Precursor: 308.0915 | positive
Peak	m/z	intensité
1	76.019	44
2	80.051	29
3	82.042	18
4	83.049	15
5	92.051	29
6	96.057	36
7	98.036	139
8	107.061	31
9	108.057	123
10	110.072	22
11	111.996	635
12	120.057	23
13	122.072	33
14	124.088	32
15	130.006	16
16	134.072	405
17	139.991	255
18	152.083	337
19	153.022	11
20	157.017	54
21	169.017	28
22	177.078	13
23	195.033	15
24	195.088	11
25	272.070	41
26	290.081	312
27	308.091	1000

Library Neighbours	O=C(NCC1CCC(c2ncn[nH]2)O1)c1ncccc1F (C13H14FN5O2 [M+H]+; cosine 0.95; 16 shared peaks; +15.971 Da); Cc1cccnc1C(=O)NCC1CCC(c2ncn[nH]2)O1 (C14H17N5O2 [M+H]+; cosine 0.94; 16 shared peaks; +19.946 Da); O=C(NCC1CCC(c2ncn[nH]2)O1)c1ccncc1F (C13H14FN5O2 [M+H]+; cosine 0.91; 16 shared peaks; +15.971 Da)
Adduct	[M+H]+
Neutral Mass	307.0836
Candidate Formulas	C13H14ClN5O2 (+2.0 ppm), C19H9N5 (-5.1 ppm), C7H14F4N5O2P (+6.8 ppm), C12H15F2NO6 (-8.2 ppm), C7H19Cl2N5O4 (+9.2 ppm); 57 CHNOPSFCl formulas within 10 ppm
Formula	C13H14ClN5O2
Smiles	O=C(NCC1CCC(c2ncn[nH]2)O1)c1ncccc1Cl
Name	3-chloro-N-{[(2R,5S)-5-(1H-1,2,4-triazol-5-yl)oxolan-2-yl]methyl}pyridine-2-carboxamide
Instrument	Bruker timsTOF Pro 2
Collision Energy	20/40/60 eV combined
Ccs	166.5
